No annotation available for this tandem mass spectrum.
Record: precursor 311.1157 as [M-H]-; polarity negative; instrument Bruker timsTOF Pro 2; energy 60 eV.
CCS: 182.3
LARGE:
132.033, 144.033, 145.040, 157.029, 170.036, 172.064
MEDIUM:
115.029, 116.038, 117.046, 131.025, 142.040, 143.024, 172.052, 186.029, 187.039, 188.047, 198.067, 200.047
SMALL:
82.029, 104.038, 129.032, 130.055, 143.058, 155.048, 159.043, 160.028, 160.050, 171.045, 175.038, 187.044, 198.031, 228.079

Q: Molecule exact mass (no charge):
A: 312.1222
Q: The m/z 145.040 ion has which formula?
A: C8H5N2O-
Q: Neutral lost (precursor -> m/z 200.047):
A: C6H9NO
Q: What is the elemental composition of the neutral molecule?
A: C16H16N4O3
Q: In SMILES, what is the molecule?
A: C#CCNC(=O)CNC(=O)c1ccc2[nH]c(=O)n(C3CC3)c2c1
